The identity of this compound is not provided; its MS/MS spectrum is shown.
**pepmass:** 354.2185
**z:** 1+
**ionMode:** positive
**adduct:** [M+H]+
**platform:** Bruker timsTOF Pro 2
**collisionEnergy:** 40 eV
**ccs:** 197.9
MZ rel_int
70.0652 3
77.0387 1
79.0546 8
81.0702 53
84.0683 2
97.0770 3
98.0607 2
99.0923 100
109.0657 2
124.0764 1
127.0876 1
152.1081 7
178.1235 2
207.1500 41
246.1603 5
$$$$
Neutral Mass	353.2103
Precursor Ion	C21H28N3O2+
Fragments	246.1603 C14H20N3O+; 207.1500 C12H19N2O+; 152.1081 C9H14NO+; 99.0923 C5H11N2+; 81.0702 C6H9+; 79.0546 C6H7+; 70.0652 C4H8N+
Formula	C21H27N3O2
Rdbe	10
Groups	amide, tertiary amine, benzene ring, piperazine
Smiles	C1CN(CC(=O)N2CCc3ccccc32)CCN1C(=O)C1CC=CCC1
